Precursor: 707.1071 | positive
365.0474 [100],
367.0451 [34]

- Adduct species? [2M+Na]+
- Candidate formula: C18H15ClN2OS
- Instrument: Bruker timsTOF Pro 2
- Which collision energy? 20 eV
- CCS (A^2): 250.1
